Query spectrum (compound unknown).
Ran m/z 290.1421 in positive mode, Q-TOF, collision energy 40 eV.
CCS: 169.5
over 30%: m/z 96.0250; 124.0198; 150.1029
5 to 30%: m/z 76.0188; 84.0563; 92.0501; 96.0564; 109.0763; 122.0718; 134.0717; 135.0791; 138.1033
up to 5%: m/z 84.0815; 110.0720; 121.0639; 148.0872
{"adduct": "[M+H]+", "formula": "C14H16FN5O", "smiles": "Cc1nc(C2CCCCN2C(=O)c2cncc(F)c2)n[nH]1"}
